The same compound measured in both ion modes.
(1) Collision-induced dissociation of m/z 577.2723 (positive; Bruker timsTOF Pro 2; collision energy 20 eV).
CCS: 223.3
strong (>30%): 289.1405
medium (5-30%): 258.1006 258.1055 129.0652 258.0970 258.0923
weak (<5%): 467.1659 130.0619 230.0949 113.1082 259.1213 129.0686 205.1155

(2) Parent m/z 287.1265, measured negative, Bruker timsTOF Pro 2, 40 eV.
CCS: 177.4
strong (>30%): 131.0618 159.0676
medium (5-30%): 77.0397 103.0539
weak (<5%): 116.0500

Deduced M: 288.1325 from 577.2723 as [2M+H]+, 288.1338 from 287.1265 as [M-H]-.
Give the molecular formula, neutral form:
C13H16N6O2
Can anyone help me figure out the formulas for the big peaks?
from the [2M+H]+ precursor, 289.1405 C13H17N6O2+; 129.0652 C5H9N2O2+
Structure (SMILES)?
c1ccc(C)c(-c2nnn(CCC(=O)NC(=O)NC)n2)c1
